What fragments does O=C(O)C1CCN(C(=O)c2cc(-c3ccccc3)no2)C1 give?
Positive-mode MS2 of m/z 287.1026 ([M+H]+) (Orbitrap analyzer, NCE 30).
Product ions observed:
BIG PEAKS: 144.0440
MID-SIZE PEAKS: 70.0648, 98.0597, 116.0702
SMALL PEAKS: 172.0389
